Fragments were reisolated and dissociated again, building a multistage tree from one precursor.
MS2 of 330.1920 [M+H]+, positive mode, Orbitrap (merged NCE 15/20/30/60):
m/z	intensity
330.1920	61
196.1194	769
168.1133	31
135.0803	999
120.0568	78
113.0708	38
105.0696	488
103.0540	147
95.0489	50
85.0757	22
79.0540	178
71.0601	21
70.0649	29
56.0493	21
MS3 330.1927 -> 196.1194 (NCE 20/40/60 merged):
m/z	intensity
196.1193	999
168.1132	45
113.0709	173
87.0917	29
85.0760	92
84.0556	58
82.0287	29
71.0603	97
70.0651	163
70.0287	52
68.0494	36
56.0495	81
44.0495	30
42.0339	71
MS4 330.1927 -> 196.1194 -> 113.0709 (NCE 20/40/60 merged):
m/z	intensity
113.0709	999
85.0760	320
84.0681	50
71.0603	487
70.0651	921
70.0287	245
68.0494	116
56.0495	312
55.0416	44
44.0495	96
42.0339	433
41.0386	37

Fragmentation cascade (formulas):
C17H24N5O2+ -(C9H10O)-> C8H14N5O+ -(C3H5N3)-> C5H9N2O+
{"formula": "C17H23N5O2", "smiles": "COc1cccc(C(C)N2CCN(C(=O)c3cnnn3C)CC2)c1"}
